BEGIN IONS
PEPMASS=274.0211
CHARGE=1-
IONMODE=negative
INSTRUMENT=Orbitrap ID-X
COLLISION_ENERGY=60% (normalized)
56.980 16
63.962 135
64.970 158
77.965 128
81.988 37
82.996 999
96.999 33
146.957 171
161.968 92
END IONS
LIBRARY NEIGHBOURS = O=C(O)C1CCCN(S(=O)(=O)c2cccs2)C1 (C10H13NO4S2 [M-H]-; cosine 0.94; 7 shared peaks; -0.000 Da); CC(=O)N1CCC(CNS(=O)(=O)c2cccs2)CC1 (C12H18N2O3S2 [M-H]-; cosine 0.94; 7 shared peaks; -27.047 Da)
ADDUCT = [M-H]-
FORMULA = C10H13NO4S2
FRAGMENTS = 146.957 C4H3O2S2-, 82.996 C4H3S-, 64.970 HO2S-
SMILES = O=C(O)C1CCN(S(=O)(=O)c2cccs2)CC1
